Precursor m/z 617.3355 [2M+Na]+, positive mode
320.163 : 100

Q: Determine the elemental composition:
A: C19H23NO2
Q: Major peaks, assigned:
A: 320.163 C19H23NNaO2+
Q: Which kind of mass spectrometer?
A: Bruker timsTOF Pro 2
Q: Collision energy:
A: 20/40/60 eV combined
Q: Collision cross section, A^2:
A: 261.1
